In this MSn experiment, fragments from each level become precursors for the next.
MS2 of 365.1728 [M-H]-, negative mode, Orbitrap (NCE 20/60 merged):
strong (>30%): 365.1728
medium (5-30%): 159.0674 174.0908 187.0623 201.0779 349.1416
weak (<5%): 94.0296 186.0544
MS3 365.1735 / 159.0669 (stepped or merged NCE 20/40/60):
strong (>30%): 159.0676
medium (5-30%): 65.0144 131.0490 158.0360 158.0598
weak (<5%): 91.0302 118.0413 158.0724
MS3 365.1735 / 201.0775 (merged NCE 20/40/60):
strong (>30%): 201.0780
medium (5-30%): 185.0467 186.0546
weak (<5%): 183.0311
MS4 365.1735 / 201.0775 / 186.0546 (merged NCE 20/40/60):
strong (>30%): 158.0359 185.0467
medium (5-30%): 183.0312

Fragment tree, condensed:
C19H21N6O2-, minus C11H14N2O2 gives C8H7N4-
C19H21N6O2-, minus C9H12N2O gives C10H9N4O-, minus CH3 gives C9H6N4O-
Formula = C19H22N6O2
Smiles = CN(C)c1nc2ccc(NC(=O)c3cncc(N4CCOCC4)c3)cc2[nH]1
